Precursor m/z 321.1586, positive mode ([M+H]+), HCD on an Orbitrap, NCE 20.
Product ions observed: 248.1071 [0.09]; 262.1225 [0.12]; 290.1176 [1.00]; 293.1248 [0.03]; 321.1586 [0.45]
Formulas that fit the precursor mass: C17H24ClF3 (-1.7 ppm), C12H21F5N2O2 (-3.1 ppm), C14H25ClN2O4 (+3.2 ppm), C20H20N2O2 (-3.6 ppm), C16H16N8 (+4.8 ppm); 17 CHNOPSFCl formulas within 5 ppm
Determine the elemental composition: C20H20N2O2
Ion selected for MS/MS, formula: C20H21N2O2+
Which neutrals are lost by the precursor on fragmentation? CH5N (methylamine) to 290.1176
Please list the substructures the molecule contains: lactam, methoxy, benzene ring, indole
Candidate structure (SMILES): COc1cccc(-c2[nH]c3ccccc3c2C2CCC(=O)N2C)c1
